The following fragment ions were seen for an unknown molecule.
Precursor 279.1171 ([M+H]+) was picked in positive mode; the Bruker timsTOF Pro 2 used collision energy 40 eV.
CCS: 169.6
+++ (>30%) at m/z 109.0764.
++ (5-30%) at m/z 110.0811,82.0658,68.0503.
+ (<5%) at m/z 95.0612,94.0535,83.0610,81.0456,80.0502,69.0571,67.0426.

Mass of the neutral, [M+H]+ basis: 279.1171 - 1.0073 = 278.1098 Da
formula_candidates=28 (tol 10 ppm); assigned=C14H18N2O2S; error=+3.3 ppm; rdbe=7
Assign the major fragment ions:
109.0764 C6H9N2+, loss of C8H10O2S
95.0612 C5H7N2+, loss of C9H12O2S
83.0610 C4H7N2+, loss of C10H12O2S
The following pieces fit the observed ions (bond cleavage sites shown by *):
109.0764 *CCc1cnn(C)c1
95.0612 *Cc1cnn(C)c1
83.0610 *c1cnn(C)c1
These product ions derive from Cc1ccc(S(=O)(=O)CCc2cnn(C)c2)cc1C, molecular formula C14H18N2O2S.
Alternative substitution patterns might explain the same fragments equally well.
